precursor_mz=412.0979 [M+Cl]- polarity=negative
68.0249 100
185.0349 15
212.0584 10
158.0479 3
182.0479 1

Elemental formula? C20H16FN5O2. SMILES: O=C(CCn1ccnn1)Nc1ccc(Oc2ccc(F)cc2)c2ccncc12. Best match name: N-[5-(4-fluorophenoxy)isoquinolin-8-yl]-3-(1H-1,2,3-triazol-1-yl)propanamide. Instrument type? Orbitrap ID-X. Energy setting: NCE 60.
